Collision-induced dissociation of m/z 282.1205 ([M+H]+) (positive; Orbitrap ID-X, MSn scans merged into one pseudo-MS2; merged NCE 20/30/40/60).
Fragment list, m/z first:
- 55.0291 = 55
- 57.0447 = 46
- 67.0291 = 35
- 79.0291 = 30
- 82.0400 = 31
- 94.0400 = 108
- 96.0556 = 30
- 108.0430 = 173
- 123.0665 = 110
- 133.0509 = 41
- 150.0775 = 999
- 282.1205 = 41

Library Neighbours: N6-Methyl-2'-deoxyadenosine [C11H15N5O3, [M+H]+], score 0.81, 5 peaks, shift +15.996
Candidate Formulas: C11H21ClFN3S (+1.2 ppm), C12H11N9 (-1.8 ppm), C11H15N5O4 (+2.9 ppm); 10 CHNOPSFCl formulas within 5 ppm
Formula: C11H15N5O4
Fragments: 150.0775 C6H8N5+, 133.0509 C6H5N4+
Name: N6-Methyladenosine
Smiles: c1nc(NC)c2ncn(C3OC(CO)C(O)C3O)c2n1
